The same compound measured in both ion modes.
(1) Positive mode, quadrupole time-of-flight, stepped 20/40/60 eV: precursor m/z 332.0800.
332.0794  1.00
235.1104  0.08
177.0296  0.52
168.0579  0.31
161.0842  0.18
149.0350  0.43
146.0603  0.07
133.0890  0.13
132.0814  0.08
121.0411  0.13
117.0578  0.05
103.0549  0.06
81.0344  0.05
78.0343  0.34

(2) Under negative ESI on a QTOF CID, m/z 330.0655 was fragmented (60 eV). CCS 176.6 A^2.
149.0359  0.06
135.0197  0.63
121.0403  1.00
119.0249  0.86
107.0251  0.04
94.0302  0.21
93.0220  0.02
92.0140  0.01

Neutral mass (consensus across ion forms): 331.0727 from 332.0800 as [M+H]+; 331.0728 from 330.0655 as [M-H]-
Molecular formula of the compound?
C16H14ClN3O3
Can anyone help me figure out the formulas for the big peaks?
from the [M+H]+ precursor, 177.0296 C8H5N2O3+, 168.0579 C9H11ClN+, 149.0350 C7H5N2O2+, 133.0890 C9H11N+, 132.0814 C9H10N+
Compound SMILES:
Cc1cc(C)c(NC(=O)Cn2c(=O)oc3cccnc32)c(Cl)c1
